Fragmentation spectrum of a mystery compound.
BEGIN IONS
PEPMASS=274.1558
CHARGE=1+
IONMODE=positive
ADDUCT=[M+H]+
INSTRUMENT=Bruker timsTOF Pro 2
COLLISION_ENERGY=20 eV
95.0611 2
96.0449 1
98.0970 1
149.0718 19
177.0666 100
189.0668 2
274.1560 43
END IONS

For [M+H]+ the neutral molecule weighs 274.1558 - 1.0073 = 273.1485.
10 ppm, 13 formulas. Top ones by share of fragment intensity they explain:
C8H19N9S +0.4 ppm, 100%
C12H20FN3O3 -1.3 ppm, 100%
C15H19N3O2 +2.9 ppm, 100%
C13H24NO3P -3.1 ppm, 100%
C10H20ClN7 +6.0 ppm, 100%
C15H19N3O2 or C8H19N9S? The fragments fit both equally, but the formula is C15H19N3O2 (+2.9 ppm, RDBE 8).
Explaining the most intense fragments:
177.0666 C9H9N2O2+, loss of C6H11N
149.0718 C8H9N2O+, loss of C7H11NO
Assigned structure O=C(Nc1ccncc1)C1CC(=O)N(C2CCCC2)C1; molecular formula C15H19N3O2.
